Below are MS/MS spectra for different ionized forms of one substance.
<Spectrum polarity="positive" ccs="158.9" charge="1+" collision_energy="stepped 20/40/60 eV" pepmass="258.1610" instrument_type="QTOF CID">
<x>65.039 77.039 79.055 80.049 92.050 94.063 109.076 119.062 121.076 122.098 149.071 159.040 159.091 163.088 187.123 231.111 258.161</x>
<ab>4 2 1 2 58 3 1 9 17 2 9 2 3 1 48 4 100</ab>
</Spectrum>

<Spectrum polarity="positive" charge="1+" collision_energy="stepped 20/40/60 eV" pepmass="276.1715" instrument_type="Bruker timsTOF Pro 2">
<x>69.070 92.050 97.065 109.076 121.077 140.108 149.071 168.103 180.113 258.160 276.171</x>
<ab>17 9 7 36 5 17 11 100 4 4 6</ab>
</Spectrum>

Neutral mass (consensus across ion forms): 275.1643 from 258.1610 as [M+H-H2O]+; 275.1642 from 276.1715 as [M+H]+
formula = C15H21N3O2
fragments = from the [M+H]+ precursor, 168.103 C9H14NO2+, 149.071 C8H9N2O+, 140.108 C8H14NO+, 109.076 C6H9N2+, 69.070 C5H9+
smiles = Cc1ccnc(NC(=O)CN(C)C(=O)C2CCCC2)c1
